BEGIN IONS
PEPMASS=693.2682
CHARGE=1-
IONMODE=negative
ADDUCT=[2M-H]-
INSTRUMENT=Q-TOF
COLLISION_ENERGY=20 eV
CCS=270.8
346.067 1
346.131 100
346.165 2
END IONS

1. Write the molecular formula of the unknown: C19H17N5O2
2. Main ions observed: 346.131 C19H16N5O2-
